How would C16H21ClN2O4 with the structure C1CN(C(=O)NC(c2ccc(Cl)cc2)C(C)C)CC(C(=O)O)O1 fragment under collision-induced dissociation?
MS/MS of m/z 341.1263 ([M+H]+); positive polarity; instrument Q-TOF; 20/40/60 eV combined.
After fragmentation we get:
(86.0606,20) [C4H8NO+]
(89.0391,3) [C7H5+]
(125.0157,100) [C7H6Cl+]
(132.0660,42) [C5H10NO3+]
(139.0313,6)
(167.0626,29) [C10H12Cl+]
(341.1266,8) [C16H22ClN2O4+]
CCS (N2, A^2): 177.9
